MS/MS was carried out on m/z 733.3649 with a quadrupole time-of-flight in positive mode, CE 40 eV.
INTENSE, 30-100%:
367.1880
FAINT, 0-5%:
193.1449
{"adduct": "[2M+H]+", "formula": "C19H22N6O2", "precursor_ion": "C38H45N12O4+", "smiles": "Cc1ccc(-c2cc(C(=O)N3CCn4c(nnc4C4CCCC4)C3)[nH]n2)o1"}
